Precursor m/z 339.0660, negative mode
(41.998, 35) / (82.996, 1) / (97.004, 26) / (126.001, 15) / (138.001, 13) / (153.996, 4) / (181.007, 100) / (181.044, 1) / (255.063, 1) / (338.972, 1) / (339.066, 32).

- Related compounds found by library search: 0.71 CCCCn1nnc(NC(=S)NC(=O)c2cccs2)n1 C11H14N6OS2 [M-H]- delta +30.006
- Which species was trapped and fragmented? [M-H]-
- Uncharged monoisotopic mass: 340.0742
- Formula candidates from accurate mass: C15H12N6O2S (-2.8 ppm), C13H6F2N10 (-3.6 ppm), C8H17F4N4O2PS (-3.9 ppm); 61 CHNOPSFCl formulas within 5 ppm
- State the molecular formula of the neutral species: C15H12N6O2S
- Informative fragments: 41.998 = cyanate
- What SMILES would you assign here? Cn1nnc2ccc(-c3noc(CNC(=O)c4cccs4)n3)cc21
- Name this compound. N-{[3-(1-methyl-1H-1,2,3-benzotriazol-6-yl)-1,2,4-oxadiazol-5-yl]methyl}thiophene-2-carboxamide
- Which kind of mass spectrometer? Orbitrap ID-X
- Energy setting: NCE 15%
